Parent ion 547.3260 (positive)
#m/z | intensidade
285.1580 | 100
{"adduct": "[2M+Na]+", "neutral_mass": "262.1681", "formula": "C15H22N2O2", "fragments": "285.1580 C15H22N2NaO2+", "rdbe": "6", "instrument": "Bruker timsTOF Pro 2", "collision_energy": "20 eV", "ccs": "235.8"}
